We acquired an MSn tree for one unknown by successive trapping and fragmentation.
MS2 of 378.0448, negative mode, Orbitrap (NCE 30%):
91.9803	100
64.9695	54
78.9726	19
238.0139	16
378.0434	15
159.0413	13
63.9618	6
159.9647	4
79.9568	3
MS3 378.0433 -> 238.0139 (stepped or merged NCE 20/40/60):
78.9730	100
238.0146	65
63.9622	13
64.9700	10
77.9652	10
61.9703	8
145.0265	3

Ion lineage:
C15H15F3NO3S2- -(C4H9FO2S)-> C11H6F2NOS-
{"adduct": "[M-H]-", "formula": "C15H16F3NO3S2", "smiles": "C(NS(=O)(=O)Cc1ccc(C(F)(F)F)cc1)C(OC)c1ccsc1"}
